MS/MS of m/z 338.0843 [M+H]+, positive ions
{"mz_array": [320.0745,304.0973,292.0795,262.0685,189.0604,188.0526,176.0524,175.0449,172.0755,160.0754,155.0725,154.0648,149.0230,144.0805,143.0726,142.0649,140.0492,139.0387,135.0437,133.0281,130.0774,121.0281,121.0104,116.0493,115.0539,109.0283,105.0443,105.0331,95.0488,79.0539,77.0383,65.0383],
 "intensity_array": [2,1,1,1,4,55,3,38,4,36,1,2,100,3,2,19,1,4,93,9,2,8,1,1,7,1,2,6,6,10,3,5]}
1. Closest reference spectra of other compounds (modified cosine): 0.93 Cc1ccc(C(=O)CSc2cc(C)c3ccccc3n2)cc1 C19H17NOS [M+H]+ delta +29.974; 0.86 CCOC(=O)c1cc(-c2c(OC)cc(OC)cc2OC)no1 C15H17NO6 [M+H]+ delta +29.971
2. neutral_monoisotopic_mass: 337.0773
3. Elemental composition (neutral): C19H15NO3S
4. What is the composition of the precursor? C19H16NO3S+
5. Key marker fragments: 105.0331 = benzoyl
6. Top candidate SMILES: c12ccccc1nc(SCC(=O)c1ccc3c(c1)OCO3)cc2C
7. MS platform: Orbitrap ID-X
8. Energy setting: NCE 60
